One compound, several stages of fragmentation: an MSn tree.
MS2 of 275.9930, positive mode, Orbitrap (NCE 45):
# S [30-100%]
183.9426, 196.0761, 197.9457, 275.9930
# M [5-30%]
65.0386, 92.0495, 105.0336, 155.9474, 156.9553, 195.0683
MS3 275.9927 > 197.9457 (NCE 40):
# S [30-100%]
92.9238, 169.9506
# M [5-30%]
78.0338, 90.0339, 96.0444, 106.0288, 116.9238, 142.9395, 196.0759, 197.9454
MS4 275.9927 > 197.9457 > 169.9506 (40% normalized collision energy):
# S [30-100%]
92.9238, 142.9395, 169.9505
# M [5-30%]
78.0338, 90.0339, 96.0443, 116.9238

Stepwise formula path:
C13H10NOSe+ -(C6H6)-> C7H4NOSe+ -(CO)-> C6H4NSe+
Q: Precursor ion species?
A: [M+H]+
Q: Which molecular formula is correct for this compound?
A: C13H9NOSe
Q: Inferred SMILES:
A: O=c1c2ccccc2[se]n1-c1ccccc1
Q: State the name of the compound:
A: ebselen
